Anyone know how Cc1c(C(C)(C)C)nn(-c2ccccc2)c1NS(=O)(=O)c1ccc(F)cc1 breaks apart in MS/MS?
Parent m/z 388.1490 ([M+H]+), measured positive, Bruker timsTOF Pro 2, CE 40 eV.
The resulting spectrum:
228.150	100	C14H18N3+
187.111	79
229.157	61
172.088	47
214.134	41	C13H16N3+
186.103	30
145.076	20
137.108	9	C8H13N2+
388.148	7	C20H23FN3O2S+
93.057	6
211.123	6	C14H15N2+
197.108	4
Ion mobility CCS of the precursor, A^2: 188.8
